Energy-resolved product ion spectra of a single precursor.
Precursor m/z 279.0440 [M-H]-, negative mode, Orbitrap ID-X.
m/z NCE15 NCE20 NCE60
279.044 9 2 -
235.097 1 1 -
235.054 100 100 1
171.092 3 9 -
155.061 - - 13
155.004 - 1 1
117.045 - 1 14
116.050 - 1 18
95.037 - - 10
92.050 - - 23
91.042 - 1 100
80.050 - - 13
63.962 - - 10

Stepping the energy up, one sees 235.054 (C11H11N2O2S-) lose its lead to 91.042 (C6H5N-).
{"fragments": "235.054 C11H11N2O2S-; 92.050 C6H6N-; 91.042 C6H5N-; 80.050 C5H6N-", "formula": "C12H12N2O4S", "smiles": "c1(C(=O)O)cc(S(=O)(=O)Nc2ccccc2)cn1C"}
